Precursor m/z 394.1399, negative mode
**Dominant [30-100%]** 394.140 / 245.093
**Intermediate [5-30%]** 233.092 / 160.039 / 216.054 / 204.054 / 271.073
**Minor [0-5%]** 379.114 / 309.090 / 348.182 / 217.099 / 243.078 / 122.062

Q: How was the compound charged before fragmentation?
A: [M-H]-
Q: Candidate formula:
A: C21H21N3O5
Q: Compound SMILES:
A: CCN(CC(=O)Nc1ccc(OC)cc1)C(=O)c1ccc2c(c1)C(=O)N(C)C2=O
Q: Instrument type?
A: Bruker timsTOF Pro 2
Q: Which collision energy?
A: 20 eV
Q: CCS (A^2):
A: 203.1
